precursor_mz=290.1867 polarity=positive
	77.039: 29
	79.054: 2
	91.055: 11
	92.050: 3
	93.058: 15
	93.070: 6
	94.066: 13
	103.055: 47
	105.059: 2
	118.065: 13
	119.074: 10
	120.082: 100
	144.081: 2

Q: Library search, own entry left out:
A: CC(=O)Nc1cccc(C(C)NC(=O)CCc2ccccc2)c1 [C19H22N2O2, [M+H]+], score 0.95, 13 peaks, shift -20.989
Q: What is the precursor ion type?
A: [M+H]+
Q: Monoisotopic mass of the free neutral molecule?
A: 289.1790
Q: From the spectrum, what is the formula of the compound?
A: C16H23N3O2
Q: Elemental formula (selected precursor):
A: C16H24N3O2+
Q: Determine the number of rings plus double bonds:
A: 7
Q: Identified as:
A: N-[3-(1-{[(cyclobutylmethyl)carbamoyl]amino}ethyl)phenyl]acetamide
Q: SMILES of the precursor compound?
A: CC(=O)Nc1cccc(C(C)NC(=O)NCC2CCC2)c1
Q: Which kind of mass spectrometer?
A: Bruker timsTOF Pro 2
Q: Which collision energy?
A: 60 eV
Q: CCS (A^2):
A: 168.8
